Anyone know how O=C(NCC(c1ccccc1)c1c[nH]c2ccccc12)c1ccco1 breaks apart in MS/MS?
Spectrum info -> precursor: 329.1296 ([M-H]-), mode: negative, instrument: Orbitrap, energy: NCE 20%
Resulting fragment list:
m/z	интенсивность	отнесение
41.9979	16	CNO-
110.0238	56	C5H4NO2-
132.0444	6
205.0882	13	C15H11N-
206.0960	5	C15H12N-
220.0754	22
329.1279	100	C21H17N2O2-
